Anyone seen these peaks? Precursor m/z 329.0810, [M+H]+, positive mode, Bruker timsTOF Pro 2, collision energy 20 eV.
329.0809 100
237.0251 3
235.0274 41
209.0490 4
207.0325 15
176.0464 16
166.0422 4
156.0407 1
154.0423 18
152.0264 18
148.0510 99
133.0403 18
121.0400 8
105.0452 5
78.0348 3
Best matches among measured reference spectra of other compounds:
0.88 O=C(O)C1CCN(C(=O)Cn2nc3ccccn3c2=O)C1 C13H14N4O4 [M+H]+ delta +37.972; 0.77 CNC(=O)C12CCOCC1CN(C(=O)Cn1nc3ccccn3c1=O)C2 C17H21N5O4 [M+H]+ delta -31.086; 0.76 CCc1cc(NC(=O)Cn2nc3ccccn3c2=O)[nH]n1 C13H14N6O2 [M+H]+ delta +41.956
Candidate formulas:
C16H13ClN4O2 (+3.1 ppm), C14H17O7P (+7.7 ppm), C21H13ClN2 (-9.2 ppm), C9H18ClFN6S2 (+9.2 ppm); 92 CHNOPSFCl formulas within 10 ppm
MolecularFormula:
C16H13ClN4O2
Output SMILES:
O=C(Cn1nc2ccccn2c1=O)N1Cc2cccc(Cl)c2C1
Identify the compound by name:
2-[2-(4-chloro-2,3-dihydro-1H-isoindol-2-yl)-2-oxoethyl]-2H,3H-[1,2,4]triazolo[4,3-a]pyridin-3-one
